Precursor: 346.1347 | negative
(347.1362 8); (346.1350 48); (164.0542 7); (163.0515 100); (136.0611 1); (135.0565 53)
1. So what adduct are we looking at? [M-H]-
2. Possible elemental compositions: C16H21N5O2S (+1.1 ppm), C13H25ClF3N3S (+2.9 ppm), C9H24ClFN7O2P (+5.2 ppm); 63 CHNOPSFCl formulas within 10 ppm
3. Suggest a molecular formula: C16H21N5O2S
4. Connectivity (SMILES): Cc1nc(C)c(CC(=O)N2CCN(Cc3cscn3)CC2)c(=O)[nH]1
5. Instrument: Bruker timsTOF Pro 2
6. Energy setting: stepped 20/40/60 eV
7. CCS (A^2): 178.8
